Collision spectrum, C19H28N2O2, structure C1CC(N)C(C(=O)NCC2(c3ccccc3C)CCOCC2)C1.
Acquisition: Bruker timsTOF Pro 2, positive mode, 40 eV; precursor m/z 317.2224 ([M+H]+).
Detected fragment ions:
minor: 142.079 [C11H10+]	131.086 [C10H11+]	111.093 [C6H11N2+]	97.066 [C6H9O+]	95.050 [C6H7O+]	91.055 [C7H7+]	69.071 [C5H9+] | intermediate: 159.118 [C12H15+]	156.094 [C12H12+]	145.102 [C11H13+]	129.070 [C10H9+]	128.063 [C10H8+]	119.049	112.076 [C6H10NO+]	94.066 [C6H8N+]	84.082 [C5H10N+] | dominant: 171.118 [C13H15+]	143.086 [C11H11+]	105.071 [C8H9+]
